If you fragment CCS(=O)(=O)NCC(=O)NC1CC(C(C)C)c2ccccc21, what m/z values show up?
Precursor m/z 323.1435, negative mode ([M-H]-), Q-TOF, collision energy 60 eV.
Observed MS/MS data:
63.963: 56% (O2S-)
73.041: 100% (C2H5N2O-)
78.973: 36% (HNO2S-)
79.982: 74% (H2NO2S-)
93.001: 45% (C2H5O2S-)
108.013: 48% (C2H6NO2S-)
141.071: 47% (C11H9-)
157.102: 71% (C12H13-)
